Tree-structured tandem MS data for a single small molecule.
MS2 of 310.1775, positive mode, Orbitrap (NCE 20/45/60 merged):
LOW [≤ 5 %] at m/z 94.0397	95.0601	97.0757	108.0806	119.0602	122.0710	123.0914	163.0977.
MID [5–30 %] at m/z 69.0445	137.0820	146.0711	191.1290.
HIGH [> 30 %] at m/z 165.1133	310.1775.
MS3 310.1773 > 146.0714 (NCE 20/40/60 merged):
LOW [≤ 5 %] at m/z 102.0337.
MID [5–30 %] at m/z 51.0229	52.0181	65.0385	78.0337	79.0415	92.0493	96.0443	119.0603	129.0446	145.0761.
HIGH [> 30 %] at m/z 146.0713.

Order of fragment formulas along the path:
C16H20N7+ -(C8H12N4)-> C8H8N3+
So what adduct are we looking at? [M+H]+. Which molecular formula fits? C16H19N7. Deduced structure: c1ccnc(C#N)c1N1CCN(c2nccc(NCC)n2)CC1.
